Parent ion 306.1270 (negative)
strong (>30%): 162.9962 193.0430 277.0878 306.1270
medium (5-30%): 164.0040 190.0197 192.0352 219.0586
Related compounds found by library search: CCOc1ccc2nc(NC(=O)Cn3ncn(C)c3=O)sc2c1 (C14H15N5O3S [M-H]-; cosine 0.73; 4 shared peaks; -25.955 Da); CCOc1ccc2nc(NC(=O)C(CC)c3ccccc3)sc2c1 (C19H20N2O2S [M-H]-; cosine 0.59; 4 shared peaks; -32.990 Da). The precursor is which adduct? [M-H]-. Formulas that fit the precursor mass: C10H21F4N3OS (+0.4 ppm), C10H22ClN7S (-1.0 ppm), C17H22ClNO2 (+1.2 ppm), C15H21N3O2S (-3.8 ppm), C12H23Cl2N5 (+4.0 ppm); 16 CHNOPSFCl formulas within 5 ppm. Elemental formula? C15H21N3O2S. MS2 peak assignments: 277.0878 C13H15N3O2S-; 219.0586 C11H11N2OS-; 193.0430 C9H9N2OS-; 192.0352 C9H8N2OS-; 190.0197 C9H6N2OS-; 164.0040 C7H4N2OS-; 162.9962 C7H3N2OS-. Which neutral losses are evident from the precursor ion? C4H9NO (morpholine) to 219.0586. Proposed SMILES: CCOc1ccc2nc(SCCN3CCOCC3)[nH]c2c1. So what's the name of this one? Fabomotizole. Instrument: Orbitrap ID-X. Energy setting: 30% (normalized).
